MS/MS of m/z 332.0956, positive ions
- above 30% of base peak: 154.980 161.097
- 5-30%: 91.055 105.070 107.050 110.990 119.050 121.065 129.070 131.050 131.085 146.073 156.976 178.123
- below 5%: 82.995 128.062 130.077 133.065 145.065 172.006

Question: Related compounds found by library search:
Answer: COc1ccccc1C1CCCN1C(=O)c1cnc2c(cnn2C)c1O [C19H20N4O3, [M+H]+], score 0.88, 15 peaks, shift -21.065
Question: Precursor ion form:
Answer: [M+H]+
Question: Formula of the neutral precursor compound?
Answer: C17H17NO4S
Question: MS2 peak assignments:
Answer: 161.097 C11H13O+; 154.980 C6H3O3S+; 146.073 C10H10O+; 110.990 C5H3OS+; 91.055 C7H7+
Question: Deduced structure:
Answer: COc1ccccc1C1(CNC(=O)c2ccc(C(=O)O)s2)CC1
Question: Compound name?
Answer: 5-({[1-(2-methoxyphenyl)cyclopropyl]methyl}carbamoyl)thiophene-2-carboxylic acid
Question: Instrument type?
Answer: Bruker timsTOF Pro 2
Question: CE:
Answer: 40 eV
Question: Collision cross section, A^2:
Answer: 177.4
